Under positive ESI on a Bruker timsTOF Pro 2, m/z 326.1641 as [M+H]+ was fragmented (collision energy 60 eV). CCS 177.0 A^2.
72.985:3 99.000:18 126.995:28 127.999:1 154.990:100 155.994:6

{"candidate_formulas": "C16H24ClN3O2 (+3.4 ppm), C15H24N3O3P (+4.0 ppm), C13H28ClN3O2S (-6.9 ppm), C9H21ClFN9O (+8.2 ppm); 30 CHNOPSFCl formulas within 10 ppm", "formula": "C16H24ClN3O2", "precursor_ion": "C16H25ClN3O2+", "fragments": "154.990 C7H4ClO2+; 126.995 C6H4ClO+; 99.000 C5H4Cl+", "smiles": "CC(CCN1CCN(C)CC1)NC(=O)c1cc(O)ccc1Cl"}
